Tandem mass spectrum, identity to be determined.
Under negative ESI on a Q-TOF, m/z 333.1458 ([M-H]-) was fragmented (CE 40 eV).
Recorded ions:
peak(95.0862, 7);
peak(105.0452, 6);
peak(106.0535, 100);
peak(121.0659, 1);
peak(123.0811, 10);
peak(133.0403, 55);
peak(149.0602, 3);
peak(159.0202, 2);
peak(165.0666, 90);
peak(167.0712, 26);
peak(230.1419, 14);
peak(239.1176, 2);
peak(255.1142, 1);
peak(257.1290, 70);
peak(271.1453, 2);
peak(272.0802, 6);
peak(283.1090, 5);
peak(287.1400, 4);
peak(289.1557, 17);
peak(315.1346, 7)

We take [M-H]-, so the intact neutral weighs 333.1458 + 1.0073 = 334.1531 Da.
Within 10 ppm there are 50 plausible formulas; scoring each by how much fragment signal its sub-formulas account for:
C17H22N2O5 +0.6 ppm, 97%
C11H23N6O4P +3.7 ppm, 97%
C10H19FN8O4 +5.2 ppm, 93%
C15H19FN6O2 -6.8 ppm, 85%
Tied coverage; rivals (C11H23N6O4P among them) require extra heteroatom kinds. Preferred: C17H22N2O5, +0.6 ppm, RDBE 8.
Assign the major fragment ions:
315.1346 C17H19N2O4-, loss of water (H2O)
289.1557 C16H21N2O3-, loss of carbon dioxide (CO2)
257.1290 C15H17N2O2-, loss of C2H4O3
167.0712 C9H11O3-, loss of C8H10N2O2
165.0666 C8H9N2O2-, loss of C9H12O3
133.0403 C7H5N2O-, loss of C10H16O4
123.0811 C8H11O-, loss of C9H10N2O4
106.0535 C6H6N2-, loss of C11H15O5
95.0862 C7H11-, loss of C10H10N2O5
Fragmentation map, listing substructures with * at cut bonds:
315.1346 *C(=O)C1(CC(=O)Nc2ccc(NC(=O)OC)cc2)CCCCC1
289.1557 *C1(CC(=O)Nc2ccc(NC(=O)OC)cc2)CCCCC1
167.0712 *C(=O)CC1(C(=O)O)CCCCC1
165.0666 *Nc1ccc(NC(=O)OC)cc1
The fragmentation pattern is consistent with c1(NC(=O)CC2(C(=O)O)CCCCC2)ccc(NC(=O)OC)cc1, formula C17H22N2O5.
